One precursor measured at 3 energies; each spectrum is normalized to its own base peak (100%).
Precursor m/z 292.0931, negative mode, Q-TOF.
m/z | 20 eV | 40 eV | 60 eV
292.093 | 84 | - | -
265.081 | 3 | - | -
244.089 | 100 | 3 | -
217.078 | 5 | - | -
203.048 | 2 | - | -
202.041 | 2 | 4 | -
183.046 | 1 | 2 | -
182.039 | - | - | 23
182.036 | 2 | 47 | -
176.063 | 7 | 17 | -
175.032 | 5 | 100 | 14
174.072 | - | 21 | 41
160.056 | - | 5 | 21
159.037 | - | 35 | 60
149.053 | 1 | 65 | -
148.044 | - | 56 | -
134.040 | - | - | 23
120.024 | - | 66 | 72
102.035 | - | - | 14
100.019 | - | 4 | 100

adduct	[M-H]-
fragments	244.089 C13H11FN3O-, 182.039 C7H8N3OS-, 182.036 C10H4N3O-, 176.063 C9H7FN3-, 159.037 C9H4FN2-
formula	C14H16FN3OS
smiles	CSC(C)CC(=O)Nc1cnn(-c2ccccc2F)c1
